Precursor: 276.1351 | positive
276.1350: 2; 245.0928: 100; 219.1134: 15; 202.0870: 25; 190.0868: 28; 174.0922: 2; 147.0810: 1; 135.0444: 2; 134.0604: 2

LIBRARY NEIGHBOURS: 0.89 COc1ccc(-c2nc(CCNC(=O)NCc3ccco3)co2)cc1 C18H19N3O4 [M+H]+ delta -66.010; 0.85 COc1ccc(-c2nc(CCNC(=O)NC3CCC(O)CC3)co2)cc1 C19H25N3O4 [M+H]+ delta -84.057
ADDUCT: [M+H]+
FORMULA: C14H17N3O3
FRAGMENTS: 245.0928 C13H13N2O3+, 202.0870 C12H12NO2+, 190.0868 C11H12NO2+
RDBE: 8
GROUPS: methoxy, urea, benzene ring
SMILES: O=C(NC)NCCc1coc(-c2ccc(OC)cc2)n1
INSTRUMENT: Bruker timsTOF Pro 2
COLLISION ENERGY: 20 eV
CCS: 161.2
